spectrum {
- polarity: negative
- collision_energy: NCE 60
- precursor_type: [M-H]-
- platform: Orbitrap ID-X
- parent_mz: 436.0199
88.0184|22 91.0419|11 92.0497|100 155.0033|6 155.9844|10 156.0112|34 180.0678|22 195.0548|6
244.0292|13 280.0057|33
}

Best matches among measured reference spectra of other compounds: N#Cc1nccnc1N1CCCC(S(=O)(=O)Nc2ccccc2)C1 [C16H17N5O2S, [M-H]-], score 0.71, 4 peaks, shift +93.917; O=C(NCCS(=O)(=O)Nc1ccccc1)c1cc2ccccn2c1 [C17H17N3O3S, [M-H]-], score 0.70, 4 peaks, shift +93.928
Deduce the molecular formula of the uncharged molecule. C18H16ClN3O4S2
Unsaturation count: 12
SMILES: Nc1cc(Cl)c(S(=O)(=O)Nc2ccccc2)cc1S(=O)(=O)Nc1ccccc1
Give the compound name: 4-amino-6-chloro-N1,N3-diphenylbenzene-1,3-disulfonamide
